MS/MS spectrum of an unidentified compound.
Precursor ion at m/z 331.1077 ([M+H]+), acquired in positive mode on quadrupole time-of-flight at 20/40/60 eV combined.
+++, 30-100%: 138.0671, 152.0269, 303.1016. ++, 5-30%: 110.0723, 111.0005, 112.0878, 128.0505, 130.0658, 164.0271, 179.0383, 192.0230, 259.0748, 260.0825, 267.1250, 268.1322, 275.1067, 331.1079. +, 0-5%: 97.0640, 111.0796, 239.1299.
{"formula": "C15H15ClN6O", "smiles": "Cc1cc(NC(=O)c2nnn(-c3ccccc3Cl)c2C)n(C)n1"}
